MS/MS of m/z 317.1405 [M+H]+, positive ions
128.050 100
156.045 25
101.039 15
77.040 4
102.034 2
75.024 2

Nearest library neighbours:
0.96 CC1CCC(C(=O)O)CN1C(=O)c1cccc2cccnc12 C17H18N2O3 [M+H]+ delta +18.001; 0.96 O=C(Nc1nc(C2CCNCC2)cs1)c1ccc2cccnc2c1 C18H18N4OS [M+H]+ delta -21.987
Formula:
C19H16N4O
Any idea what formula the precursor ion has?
C19H17N4O+
Candidate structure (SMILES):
CCn1c(NC(=O)c2cccc3cccnc23)nc2ccccc21
Which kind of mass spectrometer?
Bruker timsTOF Pro 2
Which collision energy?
60 eV
CCS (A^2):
170.9
